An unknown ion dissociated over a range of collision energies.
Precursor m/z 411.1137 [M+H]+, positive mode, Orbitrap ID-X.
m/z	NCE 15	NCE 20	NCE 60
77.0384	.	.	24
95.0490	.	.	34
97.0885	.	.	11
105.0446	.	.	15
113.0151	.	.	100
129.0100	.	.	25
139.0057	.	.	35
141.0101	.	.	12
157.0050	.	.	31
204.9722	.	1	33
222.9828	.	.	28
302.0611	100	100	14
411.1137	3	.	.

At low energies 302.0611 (C13H17ClNO3S+) dominates the spectrum; 113.0151 (C6H6Cl+) does so at high energies.
Interpreted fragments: 302.0611 C13H17ClNO3S+, 204.9722 C7H6ClO3S+, 141.0101 C7H6ClO+, 129.0100 C6H6ClO+, 113.0151 C6H6Cl+, 97.0885 C6H11N+, 95.0490 C6H7O+, 77.0384 C6H5+. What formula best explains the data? C19H23ClN2O4S. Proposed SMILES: COc1ccc(Cl)cc1S(=O)(=O)N1CCC(COc2ccncc2C)CC1.
